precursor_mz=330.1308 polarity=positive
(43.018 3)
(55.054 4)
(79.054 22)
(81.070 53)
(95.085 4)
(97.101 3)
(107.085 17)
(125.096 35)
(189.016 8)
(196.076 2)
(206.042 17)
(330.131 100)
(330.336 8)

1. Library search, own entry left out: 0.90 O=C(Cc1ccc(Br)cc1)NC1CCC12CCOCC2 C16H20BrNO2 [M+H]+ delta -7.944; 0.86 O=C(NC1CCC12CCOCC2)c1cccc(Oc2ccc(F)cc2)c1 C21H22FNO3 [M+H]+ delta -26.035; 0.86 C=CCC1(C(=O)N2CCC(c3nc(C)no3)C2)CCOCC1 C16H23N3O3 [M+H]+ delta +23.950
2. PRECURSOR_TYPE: [M+H]+
3. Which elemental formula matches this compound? C16H18F3NO3
4. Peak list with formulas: 206.042 C8H7F3NO2+, 189.016 C8H4F3O2+, 125.096 C8H13O+, 107.085 C8H11+, 95.085 C7H11+, 81.070 C6H9+, 79.054 C6H7+, 55.054 C4H7+
5. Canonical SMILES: O=C(NC1CCC12CCOCC2)c1cccc(OC(F)(F)F)c1
6. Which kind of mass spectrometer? Orbitrap ID-X
7. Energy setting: 20% (normalized)
